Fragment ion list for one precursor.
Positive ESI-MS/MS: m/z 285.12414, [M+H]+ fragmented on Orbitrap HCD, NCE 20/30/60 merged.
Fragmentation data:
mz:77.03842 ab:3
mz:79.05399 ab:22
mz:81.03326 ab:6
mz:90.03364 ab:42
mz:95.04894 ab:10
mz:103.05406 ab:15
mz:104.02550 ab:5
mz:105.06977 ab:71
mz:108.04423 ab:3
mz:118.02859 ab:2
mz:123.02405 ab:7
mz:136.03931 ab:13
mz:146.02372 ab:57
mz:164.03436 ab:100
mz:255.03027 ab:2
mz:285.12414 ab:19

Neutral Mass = 284.1161
Fragments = 164.03436 C8H6NO3+; 146.02372 C8H4NO2+; 136.03931 C7H6NO2+; 105.06977 C8H9+; 104.02550 C7H4O+; 103.05406 C8H7+; 90.03364 C6H4N+; 79.05399 C6H7+
Formula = C16H16N2O3
Class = Benzenoids > Benzene and substituted derivatives > Benzoic acids and derivatives
Smiles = c1(C(=O)NCCc2ccccc2)cccc(C(=O)NO)c1
